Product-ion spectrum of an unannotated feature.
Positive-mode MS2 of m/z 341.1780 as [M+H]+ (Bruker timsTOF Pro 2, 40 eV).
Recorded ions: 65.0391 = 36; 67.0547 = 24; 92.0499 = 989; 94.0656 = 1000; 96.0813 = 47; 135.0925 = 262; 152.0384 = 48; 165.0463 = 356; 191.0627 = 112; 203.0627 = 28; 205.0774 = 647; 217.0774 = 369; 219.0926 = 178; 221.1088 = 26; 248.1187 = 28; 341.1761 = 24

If [M+H]+ is correct, the neutral compound is 341.1780 - 1.0073 = 340.1707 Da.
Accurate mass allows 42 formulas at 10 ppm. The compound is C19H21FN4O (+2.3 ppm, 11 rings plus double bonds).
Candidate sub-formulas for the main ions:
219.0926 C12H12FN2O+, loss of C7H10N2
217.0774 C12H10FN2O+, loss of C7H12N2
205.0774 C11H10FN2O+, loss of C8H12N2
191.0627 C10H8FN2O+, loss of C9H14N2
165.0463 C8H6FN2O+, loss of C11H16N2
152.0384 C7H5FN2O+, loss of C12H17N2
96.0813 C6H10N+, loss of C13H12FN3O
94.0656 C6H8N+, loss of C13H14FN3O
92.0499 C6H6N+, loss of C13H16FN3O
Q: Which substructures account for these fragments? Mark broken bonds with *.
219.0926 *CC1CCN(c2nc3cc(F)ccc3o2)C1
217.0774 *CC1CCN(c2nc3cc(F)ccc3o2)C1
205.0774 *C1CCN(c2nc3cc(F)ccc3o2)C1
191.0627 *CCN(C*)c1nc2cc(F)ccc2o1
Answer: C19H21FN4O, CN(Cc1cccnc1)CC1CCN(c2nc3cc(F)ccc3o2)C1
